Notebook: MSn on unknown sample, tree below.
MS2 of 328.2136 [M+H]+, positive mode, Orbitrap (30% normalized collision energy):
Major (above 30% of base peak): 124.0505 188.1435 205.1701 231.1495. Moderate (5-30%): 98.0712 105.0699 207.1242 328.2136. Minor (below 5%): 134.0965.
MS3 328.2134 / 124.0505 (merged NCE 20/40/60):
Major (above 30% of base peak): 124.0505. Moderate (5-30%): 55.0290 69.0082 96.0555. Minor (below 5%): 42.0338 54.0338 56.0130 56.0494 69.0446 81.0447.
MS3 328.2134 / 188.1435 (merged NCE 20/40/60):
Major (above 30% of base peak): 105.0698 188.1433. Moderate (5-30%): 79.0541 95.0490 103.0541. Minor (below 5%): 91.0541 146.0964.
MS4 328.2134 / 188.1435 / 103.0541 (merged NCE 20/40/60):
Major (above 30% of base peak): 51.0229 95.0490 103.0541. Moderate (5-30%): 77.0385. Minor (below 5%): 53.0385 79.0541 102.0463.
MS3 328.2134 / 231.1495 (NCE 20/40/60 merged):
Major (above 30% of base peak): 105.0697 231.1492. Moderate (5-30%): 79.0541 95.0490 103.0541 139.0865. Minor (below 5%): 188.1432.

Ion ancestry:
C18H26N5O+, minus C13H20N2 gives C5H6N3O+
C18H26N5O+, minus C5H8N4O gives C13H18N+, minus C5H11N gives C8H7+
C18H26N5O+, minus C4H7N3 gives C14H19N2O+
Which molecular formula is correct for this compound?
C18H25N5O
Tentative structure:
Cn1ccc(NC(=O)NC2CCN(CCc3ccccc3)CC2)n1
